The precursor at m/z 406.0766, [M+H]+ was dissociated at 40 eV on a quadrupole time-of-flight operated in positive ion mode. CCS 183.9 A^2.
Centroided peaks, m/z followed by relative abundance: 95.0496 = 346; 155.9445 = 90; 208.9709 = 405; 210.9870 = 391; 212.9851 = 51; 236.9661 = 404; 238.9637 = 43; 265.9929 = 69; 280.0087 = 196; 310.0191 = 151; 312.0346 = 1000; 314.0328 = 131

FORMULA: C18H20BrN3O3
NAME: 6-bromo-N-(2-methoxyethyl)-2-methyl-N-[(5-methylfuran-2-yl)methyl]imidazo[1,2-a]pyridine-3-carboxamide
SMILES: COCCN(Cc1ccc(C)o1)C(=O)c1c(C)nc2ccc(Br)cn12
